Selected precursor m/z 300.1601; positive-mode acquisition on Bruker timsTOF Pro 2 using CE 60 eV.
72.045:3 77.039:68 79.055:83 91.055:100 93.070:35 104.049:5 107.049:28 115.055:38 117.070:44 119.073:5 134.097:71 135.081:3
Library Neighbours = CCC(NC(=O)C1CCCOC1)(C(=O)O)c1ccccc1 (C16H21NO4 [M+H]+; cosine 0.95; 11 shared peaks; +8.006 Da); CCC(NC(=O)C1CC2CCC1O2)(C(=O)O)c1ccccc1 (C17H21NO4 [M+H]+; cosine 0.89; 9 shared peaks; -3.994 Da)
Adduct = [M+H]+
Formula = C18H21NO3
Groups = carboxylic acid; amide; benzene ring
Smiles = CCC(NC(=O)C1CC2C=CC1C2)(C(=O)O)c1ccccc1
